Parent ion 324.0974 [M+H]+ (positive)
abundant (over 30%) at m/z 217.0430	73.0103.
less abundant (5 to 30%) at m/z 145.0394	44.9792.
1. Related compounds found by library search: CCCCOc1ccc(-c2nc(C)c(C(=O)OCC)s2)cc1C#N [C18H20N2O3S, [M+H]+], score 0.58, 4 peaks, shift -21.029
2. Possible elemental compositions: C15H15F2N3OS (-0.8 ppm), C11H18ClF4NO3 (-3.1 ppm), C11H22N3O2PS2 (+3.2 ppm); 30 CHNOPSFCl formulas within 5 ppm
3. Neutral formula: C15H15F2N3OS
4. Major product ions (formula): 217.0430 C11H9N2OS+; 145.0394 C8H5N2O+
5. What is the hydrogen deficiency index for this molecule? 9
6. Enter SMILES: Cc1csc(-c2ccc(NC(=O)N3CCC(F)(F)C3)cc2)n1
7. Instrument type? Orbitrap ID-X
8. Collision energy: NCE 60%
